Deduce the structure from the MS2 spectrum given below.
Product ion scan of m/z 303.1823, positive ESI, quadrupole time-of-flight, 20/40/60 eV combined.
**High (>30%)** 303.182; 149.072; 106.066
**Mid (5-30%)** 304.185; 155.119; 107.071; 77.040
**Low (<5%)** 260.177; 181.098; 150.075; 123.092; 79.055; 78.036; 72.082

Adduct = [M+H]+
Formula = C16H22N4O2
Smiles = Cc1ccncc1CNC(=O)NCC1CC(=O)N(C2CC2)C1
